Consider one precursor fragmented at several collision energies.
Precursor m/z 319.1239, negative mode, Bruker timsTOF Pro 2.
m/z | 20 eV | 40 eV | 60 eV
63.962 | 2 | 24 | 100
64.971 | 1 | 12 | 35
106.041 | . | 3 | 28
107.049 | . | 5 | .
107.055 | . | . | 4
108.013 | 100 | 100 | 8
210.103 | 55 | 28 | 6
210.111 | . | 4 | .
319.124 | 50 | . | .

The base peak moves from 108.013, C2H6NO2S-, at the lowest energy to 63.962, O2S-, at the highest.
Q: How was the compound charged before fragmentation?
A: [M-H]-
Q: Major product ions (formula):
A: 210.103 C13H12N3-; 108.013 C2H6NO2S-; 106.041 C5H4N3-; 64.971 HO2S-; 63.962 O2S-
Q: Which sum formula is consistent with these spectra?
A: C15H20N4O2S
Q: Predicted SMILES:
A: Cc1cncnc1NCc1ccc(CS(=O)(=O)N(C)C)cc1
